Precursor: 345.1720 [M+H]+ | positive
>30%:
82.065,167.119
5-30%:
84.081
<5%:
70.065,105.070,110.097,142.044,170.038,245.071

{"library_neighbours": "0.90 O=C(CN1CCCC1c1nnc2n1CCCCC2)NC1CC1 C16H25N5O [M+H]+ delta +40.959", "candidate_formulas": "C11H29N4O4PS (0.0 ppm), C18H21FN4O2 (-0.4 ppm), C10H23ClF2N8O (-1.2 ppm), C10H25FN6O4S (+1.5 ppm), C10H22F2N6O5 (+8.0 ppm); 51 CHNOPSFCl formulas within 10 ppm", "formula": "C18H21FN4O2", "diagnostic_ions": "70.065 = pyrrolinium (proline/pyrrolidine immonium)", "smiles": "C1(c2nc(Cc3ccc(F)cc3)no2)CCCN1CC(=O)NC1CC1", "instrument": "Bruker timsTOF Pro 2", "collision_energy": "20/40/60 eV combined", "ccs": "178.8"}
